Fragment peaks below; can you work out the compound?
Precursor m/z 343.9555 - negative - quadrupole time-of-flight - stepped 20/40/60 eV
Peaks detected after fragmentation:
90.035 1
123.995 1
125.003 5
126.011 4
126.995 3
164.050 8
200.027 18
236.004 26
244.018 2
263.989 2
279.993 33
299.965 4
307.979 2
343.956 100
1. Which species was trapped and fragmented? [M-H]-
2. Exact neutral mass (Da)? 344.9629
3. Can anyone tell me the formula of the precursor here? C13H8Cl2NO4S-
4. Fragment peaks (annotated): 299.965 C12H8Cl2NO2S-; 126.011 C6H5ClN-
5. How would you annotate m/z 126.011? C6H5ClN-
6. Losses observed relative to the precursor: CO2 (carbon dioxide) to 299.965
7. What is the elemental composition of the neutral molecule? C13H9Cl2NO4S
8. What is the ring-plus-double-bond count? 9
9. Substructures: carboxylic acid, aniline nitrogen, sulfonamide, benzene ring, aryl chloride
10. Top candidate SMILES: O=C(O)c1ccc(S(=O)(=O)Nc2ccc(Cl)cc2)c(Cl)c1
